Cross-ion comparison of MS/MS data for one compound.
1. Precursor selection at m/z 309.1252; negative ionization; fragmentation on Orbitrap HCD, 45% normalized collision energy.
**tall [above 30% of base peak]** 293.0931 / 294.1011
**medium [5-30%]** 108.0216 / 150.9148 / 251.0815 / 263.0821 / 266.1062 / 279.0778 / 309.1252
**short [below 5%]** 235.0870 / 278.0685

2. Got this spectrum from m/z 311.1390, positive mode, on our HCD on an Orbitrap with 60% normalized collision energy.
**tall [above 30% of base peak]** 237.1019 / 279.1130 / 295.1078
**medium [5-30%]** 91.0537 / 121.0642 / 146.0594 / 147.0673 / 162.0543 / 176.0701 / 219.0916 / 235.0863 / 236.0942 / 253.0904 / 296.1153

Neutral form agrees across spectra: 310.1325 from 309.1252 as [M-H]-; 310.1317 from 311.1390 as [M+H]+.
{"formula": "C18H18N2O3", "fragments": "from the [M-H]- precursor, 294.1011 C17H14N2O3-; 293.0931 C17H13N2O3-; 279.0778 C16H11N2O3-; 266.1062 C16H14N2O2-; 263.0821 C16H11N2O2-", "name": "5-methoxy-2-[4-(2-methoxyphenyl)-5-methyl-1H-pyrazol-3-yl]phenol", "smiles": "COc1ccc(-c2n[nH]c(C)c2-c2ccccc2OC)c(O)c1"}
